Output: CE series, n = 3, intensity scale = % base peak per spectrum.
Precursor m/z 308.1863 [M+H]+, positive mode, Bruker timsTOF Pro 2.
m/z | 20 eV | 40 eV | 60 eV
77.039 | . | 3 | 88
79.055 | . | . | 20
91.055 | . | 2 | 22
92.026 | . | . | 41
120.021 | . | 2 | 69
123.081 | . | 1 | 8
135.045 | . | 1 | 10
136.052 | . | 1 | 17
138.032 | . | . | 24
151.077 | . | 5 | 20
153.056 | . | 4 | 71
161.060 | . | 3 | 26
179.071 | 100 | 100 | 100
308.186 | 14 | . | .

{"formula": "C17H25NO4", "smiles": "COc1cc(CN2CCCCC(CO)C2)cc2c1OCCO2"}
